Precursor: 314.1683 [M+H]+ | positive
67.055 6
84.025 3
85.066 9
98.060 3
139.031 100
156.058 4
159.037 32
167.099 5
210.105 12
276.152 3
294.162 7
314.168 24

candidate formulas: C15H21F2N3O2 (+2.7 ppm), C20H24ClN (+4.1 ppm), C15H24FN3OS (-4.4 ppm), C10H19F4N7 (-8.9 ppm); 26 CHNOPSFCl formulas within 10 ppm
formula: C15H21F2N3O2
neutral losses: FH (hydrogen fluoride) to 294.162
name: 5-[(4aR,7aR)-2,2-dimethyl-octahydrocyclopenta[b][1,4]oxazine-4-carbonyl]-1-(2,2-difluoroethyl)-1H-pyrazole
smiles: C1(C)(C)CN(C(=O)c2ccnn2CC(F)F)C2CCCC2O1
instrument: Bruker timsTOF Pro 2
collision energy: 40 eV
ccs: 172.6
